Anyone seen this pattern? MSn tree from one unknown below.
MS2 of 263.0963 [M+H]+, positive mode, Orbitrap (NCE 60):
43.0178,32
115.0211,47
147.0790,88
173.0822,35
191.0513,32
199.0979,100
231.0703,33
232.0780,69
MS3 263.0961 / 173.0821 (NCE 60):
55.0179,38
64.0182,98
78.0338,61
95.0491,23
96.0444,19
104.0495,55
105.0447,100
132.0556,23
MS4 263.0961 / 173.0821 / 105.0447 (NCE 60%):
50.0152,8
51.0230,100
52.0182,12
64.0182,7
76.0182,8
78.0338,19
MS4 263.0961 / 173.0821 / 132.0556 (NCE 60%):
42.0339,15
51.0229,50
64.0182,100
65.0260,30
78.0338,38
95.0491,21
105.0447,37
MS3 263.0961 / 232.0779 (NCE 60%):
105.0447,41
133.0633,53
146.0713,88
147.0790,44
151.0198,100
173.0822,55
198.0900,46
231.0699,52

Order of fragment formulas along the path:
C12H15N4OS+, minus CH3O gives C11H12N4S+
1. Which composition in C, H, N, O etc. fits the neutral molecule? C12H14N4OS
2. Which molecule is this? Thiochrome
3. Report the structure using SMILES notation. CC1=C(CCO)SC2=Nc3nc(C)ncc3CN21
